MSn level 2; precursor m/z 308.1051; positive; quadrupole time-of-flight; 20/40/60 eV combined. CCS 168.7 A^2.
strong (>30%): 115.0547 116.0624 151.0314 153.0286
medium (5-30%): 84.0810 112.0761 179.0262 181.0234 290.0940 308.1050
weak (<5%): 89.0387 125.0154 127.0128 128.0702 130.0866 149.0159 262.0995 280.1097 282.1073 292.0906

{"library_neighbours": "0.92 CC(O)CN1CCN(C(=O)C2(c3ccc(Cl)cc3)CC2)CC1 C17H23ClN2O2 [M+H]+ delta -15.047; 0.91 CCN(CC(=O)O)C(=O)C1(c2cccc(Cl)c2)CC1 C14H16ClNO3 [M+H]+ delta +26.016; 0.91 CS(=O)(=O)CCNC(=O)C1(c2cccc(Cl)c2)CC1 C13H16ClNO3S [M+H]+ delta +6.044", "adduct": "[M+H]+", "candidate_formulas": "C9H17F4N3O2S (+0.2 ppm), C16H18ClNO3 (+1.0 ppm), C14H20ClF2NS (+1.7 ppm), C9H12F3N7O2 (-8.6 ppm), C13H17F3NO2P (+9.5 ppm); 48 CHNOPSFCl formulas within 10 ppm", "formula": "C16H18ClNO3", "fragments": "179.0262 C10H8ClO+; 151.0314 C9H8Cl+; 116.0624 C9H8+; 115.0547 C9H7+; 112.0761 C6H10NO+", "smiles": "O=C(O)C1CCCN(C(=O)C2(c3ccc(Cl)cc3)CC2)C1"}
